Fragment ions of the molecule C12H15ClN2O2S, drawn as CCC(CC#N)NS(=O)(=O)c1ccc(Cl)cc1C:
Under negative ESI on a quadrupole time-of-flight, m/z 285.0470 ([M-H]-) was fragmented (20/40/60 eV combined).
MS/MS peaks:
> (244.020, 1000) = C10H11ClNO2S-
> (285.047, 250) = C12H14ClN2O2S-
> (203.989, 223) = C7H7ClNO2S-
> (188.978, 79) = C7H6ClO2S-
> (125.016, 73) = C7H6Cl-
> (170.968, 35) = C7H4ClOS-
CCS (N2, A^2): 159.2
